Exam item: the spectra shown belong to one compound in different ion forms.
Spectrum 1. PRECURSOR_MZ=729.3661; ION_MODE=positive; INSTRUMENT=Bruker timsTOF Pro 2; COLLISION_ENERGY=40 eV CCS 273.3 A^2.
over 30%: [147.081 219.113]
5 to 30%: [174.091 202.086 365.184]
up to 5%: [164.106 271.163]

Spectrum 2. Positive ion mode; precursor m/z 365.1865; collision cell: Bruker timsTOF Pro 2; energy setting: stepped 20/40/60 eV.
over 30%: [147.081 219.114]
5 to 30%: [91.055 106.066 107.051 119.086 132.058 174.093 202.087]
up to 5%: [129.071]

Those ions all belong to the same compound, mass 364.1794 from 729.3661 as [2M+H]+, 364.1792 from 365.1865 as [M+H]+.
Which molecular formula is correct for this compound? C22H24N2O3
Q: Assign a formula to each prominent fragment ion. from the [M+H]+ precursor, 219.114 C12H15N2O2+, 202.087 C12H12NO2+, 174.093 C11H12NO+, 147.081 C10H11O+, 91.055 C7H7+
Top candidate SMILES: O=C(Cc1ccc(NC(=O)C2CC2)cc1)NC1CCCOc2ccccc21
